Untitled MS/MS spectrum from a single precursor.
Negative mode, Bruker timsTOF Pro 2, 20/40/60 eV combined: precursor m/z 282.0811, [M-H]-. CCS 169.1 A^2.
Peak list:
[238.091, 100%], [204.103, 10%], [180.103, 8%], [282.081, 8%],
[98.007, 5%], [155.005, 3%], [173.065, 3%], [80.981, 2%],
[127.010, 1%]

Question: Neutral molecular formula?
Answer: C13H17NO4S
Question: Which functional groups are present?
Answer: carboxylic acid, amide, thiophene
Question: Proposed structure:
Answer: O=C(COC1CCCCC1)Nc1cc(C(=O)O)cs1
Question: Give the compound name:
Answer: 5-[2-(cyclohexyloxy)acetamido]thiophene-3-carboxylic acid
